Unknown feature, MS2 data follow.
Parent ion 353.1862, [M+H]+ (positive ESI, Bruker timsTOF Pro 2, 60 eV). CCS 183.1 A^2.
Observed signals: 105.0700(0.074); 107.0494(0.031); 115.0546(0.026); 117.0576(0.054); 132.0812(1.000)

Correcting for [M+H]+, the parent compound comes out at 353.1862 - 1.0073 = 352.1789 Da.
Formula: C21H24N2O3, +0.7 ppm, RDBE 11 (one of 47 candidates at 10 ppm).
Going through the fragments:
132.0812 C9H10N+, loss of C12H15NO3
117.0576 C8H7N+, loss of C13H18NO3
107.0494 C7H7O+, loss of C14H18N2O2
105.0700 C8H9+, loss of C13H16N2O3
Each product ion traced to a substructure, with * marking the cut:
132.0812 *C1c2ccccc2CCN1*
117.0576 *c1cccc(CN(*)C)c1
107.0494 *Cc1cccc(O)c1
105.0700 *CCc1ccccc1*
The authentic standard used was 2-(2-acetyl-1,2,3,4-tetrahydroisoquinolin-1-yl)-N-[(3-hydroxyphenyl)methyl]-N-methylacetamide, C21H24N2O3, SMILES CC(=O)N1CCc2ccccc2C1CC(=O)N(C)Cc1cccc(O)c1.
WARNING: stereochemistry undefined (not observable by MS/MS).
